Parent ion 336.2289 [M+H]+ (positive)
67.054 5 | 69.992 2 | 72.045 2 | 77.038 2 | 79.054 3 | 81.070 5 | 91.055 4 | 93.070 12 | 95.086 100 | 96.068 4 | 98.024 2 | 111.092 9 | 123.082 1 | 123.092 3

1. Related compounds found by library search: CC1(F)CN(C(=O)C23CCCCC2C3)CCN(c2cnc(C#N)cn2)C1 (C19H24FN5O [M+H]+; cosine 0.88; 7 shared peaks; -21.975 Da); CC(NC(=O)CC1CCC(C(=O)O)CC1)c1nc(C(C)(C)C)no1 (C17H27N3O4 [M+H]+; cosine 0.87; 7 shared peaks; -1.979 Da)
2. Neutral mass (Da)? 335.2209
3. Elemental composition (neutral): C18H29N3O3
4. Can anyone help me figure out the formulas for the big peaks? 111.092 C6H11N2+, 96.068 C5H8N2+, 95.086 C7H11+, 93.070 C7H9+, 91.055 C7H7+, 81.070 C6H9+, 79.054 C6H7+, 67.054 C5H7+
5. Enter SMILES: COC(=O)C1CCCCCC1NC(=O)CCn1ccnc1C(C)C
6. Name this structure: methyl 2-{3-[2-(propan-2-yl)-1H-imidazol-1-yl]propanamido}cycloheptane-1-carboxylate
7. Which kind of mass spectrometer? Bruker timsTOF Pro 2
8. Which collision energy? 60 eV
9. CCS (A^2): 183.6
